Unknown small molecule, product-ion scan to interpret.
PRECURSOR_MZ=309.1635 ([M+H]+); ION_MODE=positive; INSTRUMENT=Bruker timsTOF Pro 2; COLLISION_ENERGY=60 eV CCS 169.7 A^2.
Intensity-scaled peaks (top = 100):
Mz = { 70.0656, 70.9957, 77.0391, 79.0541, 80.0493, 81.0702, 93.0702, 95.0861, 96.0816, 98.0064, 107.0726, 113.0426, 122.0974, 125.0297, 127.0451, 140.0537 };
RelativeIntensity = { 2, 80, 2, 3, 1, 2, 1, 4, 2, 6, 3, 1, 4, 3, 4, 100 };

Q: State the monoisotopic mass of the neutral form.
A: 308.1558
Q: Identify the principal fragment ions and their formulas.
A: 140.0537 C7H10NS+; 122.0974 C8H12N+; 98.0064 C4H4NS+
Q: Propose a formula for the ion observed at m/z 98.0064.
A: C4H4NS+
Q: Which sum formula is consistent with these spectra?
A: C16H24N2O2S
Q: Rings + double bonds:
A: 6
Q: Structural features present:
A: carboxylic acid, tertiary amine, pyrrolidine, thiazole
Q: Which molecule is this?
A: 1-{[2-(propan-2-yl)-1,3-thiazol-4-yl]methyl}-octahydro-1H-indole-2-carboxylic acid
Q: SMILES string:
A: CC(C)c1nc(CN2C(C(=O)O)CC3CCCCC32)cs1
